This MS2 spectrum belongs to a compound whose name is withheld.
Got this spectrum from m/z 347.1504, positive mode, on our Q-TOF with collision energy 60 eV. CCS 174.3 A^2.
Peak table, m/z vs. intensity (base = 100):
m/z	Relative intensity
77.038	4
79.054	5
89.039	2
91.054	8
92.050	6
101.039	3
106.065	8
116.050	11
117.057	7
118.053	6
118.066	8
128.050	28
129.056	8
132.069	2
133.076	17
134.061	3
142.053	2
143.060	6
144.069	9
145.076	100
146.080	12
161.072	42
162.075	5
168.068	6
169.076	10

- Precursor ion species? [M+H]+
- Monoisotopic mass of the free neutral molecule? 346.1430
- Which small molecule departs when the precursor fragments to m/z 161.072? C11H10N2O
- Which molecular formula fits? C20H18N4O2
- Which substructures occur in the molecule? amide, nitrile, benzene ring, pyridine
- Output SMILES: Cc1[nH]c(=O)c(C#N)c(C)c1CCC(=O)Nc1cccc2cccnc12
